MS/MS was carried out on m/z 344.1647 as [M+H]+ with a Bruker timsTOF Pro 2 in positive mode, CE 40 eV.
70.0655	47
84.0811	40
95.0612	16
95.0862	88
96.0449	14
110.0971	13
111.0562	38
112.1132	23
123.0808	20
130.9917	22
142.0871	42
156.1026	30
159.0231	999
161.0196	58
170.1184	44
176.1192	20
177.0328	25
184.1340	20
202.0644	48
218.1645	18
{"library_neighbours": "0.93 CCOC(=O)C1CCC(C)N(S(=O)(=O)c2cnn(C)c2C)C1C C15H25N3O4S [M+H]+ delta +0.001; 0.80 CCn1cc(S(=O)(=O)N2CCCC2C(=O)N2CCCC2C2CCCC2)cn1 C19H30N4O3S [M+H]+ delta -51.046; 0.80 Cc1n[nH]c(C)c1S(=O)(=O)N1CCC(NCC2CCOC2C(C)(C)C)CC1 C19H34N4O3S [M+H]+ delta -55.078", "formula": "C15H25N3O4S", "smiles": "O=S(=O)(c1cnn(CC)c1)N1C(C)CCC(C(=O)OCC)C1C"}
